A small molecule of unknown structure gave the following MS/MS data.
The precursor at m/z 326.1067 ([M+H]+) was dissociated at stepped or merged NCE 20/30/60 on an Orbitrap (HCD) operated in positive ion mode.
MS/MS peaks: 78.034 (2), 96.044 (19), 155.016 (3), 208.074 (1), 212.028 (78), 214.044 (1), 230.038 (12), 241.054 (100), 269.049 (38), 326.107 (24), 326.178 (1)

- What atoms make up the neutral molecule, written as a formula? C16H15N5OS
- Give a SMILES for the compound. n1c(-c2ccccn2)nc2sccc2c1NCC(=O)NC1CC1
